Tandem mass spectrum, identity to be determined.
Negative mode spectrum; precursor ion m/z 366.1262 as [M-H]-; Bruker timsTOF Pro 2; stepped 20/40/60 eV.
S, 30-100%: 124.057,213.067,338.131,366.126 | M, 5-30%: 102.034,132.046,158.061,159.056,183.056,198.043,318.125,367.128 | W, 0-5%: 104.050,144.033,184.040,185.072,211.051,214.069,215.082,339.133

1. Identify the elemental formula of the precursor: C20H17FN3O3-
2. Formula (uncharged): C20H18FN3O3
3. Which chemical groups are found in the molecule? amide; lactam; benzene ring; aryl fluoride
4. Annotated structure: Cc1ccc(F)c(NC(=O)C23CCC(=O)N2c2ccccc2C(=O)N3C)c1
